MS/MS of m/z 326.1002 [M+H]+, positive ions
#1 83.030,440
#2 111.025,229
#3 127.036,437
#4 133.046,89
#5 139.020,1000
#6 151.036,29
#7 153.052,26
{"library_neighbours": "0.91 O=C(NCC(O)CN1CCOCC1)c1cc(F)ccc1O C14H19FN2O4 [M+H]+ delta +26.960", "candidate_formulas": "C16H14F3NO3 (+1.1 ppm), C11H12FN7O4 (-1.7 ppm), C22H12FNO (+8.1 ppm); 63 CHNOPSFCl formulas within 10 ppm", "formula": "C16H14F3NO3", "groups": "amide; phenol; alcohol; benzene ring; aryl fluoride", "smiles": "O=C(NCC(O)Cc1ccc(F)cc1F)c1ccc(O)cc1F", "instrument": "Bruker timsTOF Pro 2", "collision_energy": "60 eV", "ccs": "170.5"}
